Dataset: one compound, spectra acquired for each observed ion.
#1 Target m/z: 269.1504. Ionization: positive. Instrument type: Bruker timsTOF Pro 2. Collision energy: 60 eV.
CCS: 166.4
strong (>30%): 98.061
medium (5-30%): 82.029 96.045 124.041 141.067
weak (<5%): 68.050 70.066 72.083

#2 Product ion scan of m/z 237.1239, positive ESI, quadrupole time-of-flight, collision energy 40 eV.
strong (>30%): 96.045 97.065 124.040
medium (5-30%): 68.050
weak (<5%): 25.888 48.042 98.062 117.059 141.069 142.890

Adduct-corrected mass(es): 268.1431 from 269.1504 as [M+H]+, 268.1428 from 237.1239 as [M+H-CH3OH]+.
Q: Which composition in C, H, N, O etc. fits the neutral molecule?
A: C13H20N2O4
Q: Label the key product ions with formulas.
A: from the [M+H]+ precursor, 141.067 C6H9N2O2+, 124.041 C6H6NO2+, 98.061 C5H8NO+, 96.045 C5H6NO+, 82.029 C4H4NO+
Q: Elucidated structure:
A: CCC(C)(CC(=O)OC)NC(=O)c1oc(C)nc1C
